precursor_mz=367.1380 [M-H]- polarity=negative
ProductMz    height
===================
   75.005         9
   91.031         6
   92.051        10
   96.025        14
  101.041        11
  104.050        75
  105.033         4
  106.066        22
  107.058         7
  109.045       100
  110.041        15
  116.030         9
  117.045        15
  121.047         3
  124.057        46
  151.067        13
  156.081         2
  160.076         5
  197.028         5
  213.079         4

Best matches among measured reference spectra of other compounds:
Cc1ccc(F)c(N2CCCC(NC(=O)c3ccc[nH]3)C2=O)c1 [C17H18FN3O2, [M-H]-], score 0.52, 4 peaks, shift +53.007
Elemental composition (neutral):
C17H19F3N4O2
Contained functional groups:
carboxylic acid; tertiary amine; benzene ring; piperidine; aryl fluoride
Structure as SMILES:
C(=O)(O)c1nnn(C2CCN(CCc3cccc(F)c3)CC2)c1C(F)F
Which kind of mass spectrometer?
Bruker timsTOF Pro 2
Energy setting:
60 eV
Collision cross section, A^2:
209.3
